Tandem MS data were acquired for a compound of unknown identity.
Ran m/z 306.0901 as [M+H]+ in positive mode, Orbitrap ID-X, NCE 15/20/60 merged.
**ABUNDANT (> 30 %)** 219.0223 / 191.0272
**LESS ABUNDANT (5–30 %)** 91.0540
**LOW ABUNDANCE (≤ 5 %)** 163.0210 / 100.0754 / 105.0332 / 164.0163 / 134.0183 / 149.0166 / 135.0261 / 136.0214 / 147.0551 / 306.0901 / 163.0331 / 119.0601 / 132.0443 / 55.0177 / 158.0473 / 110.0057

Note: [M+H]+ assumed; M = 306.0901 - 1.0073 = 305.0828 Da.
Searched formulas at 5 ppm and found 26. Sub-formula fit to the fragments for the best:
C8H16N7O2PS +1.5 ppm, 100%
C14H15N3O3S -1.9 ppm, 100%
C7H21ClN5O2PS -4.5 ppm, 92%
Result: C14H15N3O3S (-1.9 ppm, RDBE 9). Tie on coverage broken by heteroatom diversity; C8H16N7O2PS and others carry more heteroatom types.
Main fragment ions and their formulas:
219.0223 C10H7N2O2S+, loss of morpholine (C4H9NO)
191.0272 C9H7N2OS+, loss of C5H9NO2
100.0754 C5H10NO+, loss of C9H6N2O2S; methylene-morpholinium
Structure: O=C(CSc1ccc(-c2ccco2)nn1)N1CCOCC1 (C14H15N3O3S).
